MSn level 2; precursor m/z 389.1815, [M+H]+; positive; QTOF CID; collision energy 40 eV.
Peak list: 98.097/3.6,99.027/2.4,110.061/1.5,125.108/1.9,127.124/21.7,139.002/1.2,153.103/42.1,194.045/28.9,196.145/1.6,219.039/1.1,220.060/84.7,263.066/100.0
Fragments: 263.066 C13H12FN2OS+; 220.060 C12H11FNS+; 194.045 C10H9FNS+; 153.103 C8H13N2O+; 127.124 C7H15N2+
Formula: C20H25FN4OS
Rdbe: 10
Groups: tertiary amine, urea, benzene ring, piperazine, thiazole, aryl fluoride
Smiles: Cc1nc(-c2ccc(F)cc2)sc1C(C)NC(=O)N1CCN(C2CC2)CC1
